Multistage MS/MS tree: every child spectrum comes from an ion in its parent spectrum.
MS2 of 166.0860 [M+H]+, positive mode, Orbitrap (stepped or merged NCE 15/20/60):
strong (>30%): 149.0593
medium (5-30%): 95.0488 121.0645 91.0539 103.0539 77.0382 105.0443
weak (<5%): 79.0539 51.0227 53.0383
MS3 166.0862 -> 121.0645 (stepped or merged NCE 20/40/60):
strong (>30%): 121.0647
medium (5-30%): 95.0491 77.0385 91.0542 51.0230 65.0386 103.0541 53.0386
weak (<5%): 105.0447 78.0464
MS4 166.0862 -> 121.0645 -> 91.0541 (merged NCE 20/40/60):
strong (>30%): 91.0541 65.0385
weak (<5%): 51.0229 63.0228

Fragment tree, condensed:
C9H12NO2+ -(CH3NO)-> C8H9O+ -(CH2O)-> C7H7+
{"formula": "C9H11NO2", "smiles": "Cc1ccc(C(=O)O)cc1CN"}
